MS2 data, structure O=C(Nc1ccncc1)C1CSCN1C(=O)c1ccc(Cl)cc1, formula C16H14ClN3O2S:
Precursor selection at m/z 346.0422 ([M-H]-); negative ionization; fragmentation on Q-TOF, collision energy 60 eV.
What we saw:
[[93.0459,100],[84.9751,80],[111.0010,20],[150.0112,11],[180.0228,10],[170.9690,4],[153.0130,3]]
Collision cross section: 180.8
